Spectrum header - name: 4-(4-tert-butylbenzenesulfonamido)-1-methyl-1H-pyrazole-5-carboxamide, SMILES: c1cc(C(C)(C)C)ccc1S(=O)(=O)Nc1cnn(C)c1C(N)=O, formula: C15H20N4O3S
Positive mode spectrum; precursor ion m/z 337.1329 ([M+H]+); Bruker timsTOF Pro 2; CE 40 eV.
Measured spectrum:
5-30%	68.0383, 85.0648, 91.0546, 94.0403 [C4H4N3+], 95.0487, 96.0563 [C4H6N3+], 105.0699, 110.0350 [C4H4N3O+], 124.0509 [C5H6N3O+], 133.1018 [C10H13+], 160.1148, 161.0974, 166.0459, 181.0686 [C10H13OS+], 200.0828, 337.1341 [C15H21N4O3S+]
above 30% of base peak	122.0352 [C5H4N3O+], 123.0429, 139.0623 [C5H7N4O+], 140.0695
